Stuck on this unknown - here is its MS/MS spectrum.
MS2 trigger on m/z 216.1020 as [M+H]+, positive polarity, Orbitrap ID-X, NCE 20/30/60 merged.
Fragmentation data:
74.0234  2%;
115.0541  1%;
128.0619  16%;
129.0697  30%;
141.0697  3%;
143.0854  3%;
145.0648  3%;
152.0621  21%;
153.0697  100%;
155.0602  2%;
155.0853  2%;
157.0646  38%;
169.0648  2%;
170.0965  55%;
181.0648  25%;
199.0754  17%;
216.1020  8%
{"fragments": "170.0965 C12H12N+, 153.0697 C12H9+, 129.0697 C10H9+", "formula": "C13H13NO2", "smiles": "c1cc(CC(N)C(=O)O)c2ccccc2c1"}
